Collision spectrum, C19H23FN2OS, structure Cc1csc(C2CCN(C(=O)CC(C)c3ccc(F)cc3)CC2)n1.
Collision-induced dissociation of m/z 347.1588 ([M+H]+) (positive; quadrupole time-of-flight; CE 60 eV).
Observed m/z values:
Major, 30-100%: 103.0546 [C8H7+], 123.0608 [C8H8F+], 166.0690 [C9H12NS+]
Moderate, 5-30%: 100.0219 [C4H6NS+], 82.0651 [C5H8N+], 77.0385 [C6H5+], 151.0456 [C8H9NS+], 138.0374 [C7H8NS+]
